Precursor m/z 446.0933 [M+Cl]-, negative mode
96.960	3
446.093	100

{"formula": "C16H21F4N3O3S", "rdbe": "6", "instrument": "Orbitrap ID-X", "collision_energy": "NCE 20"}
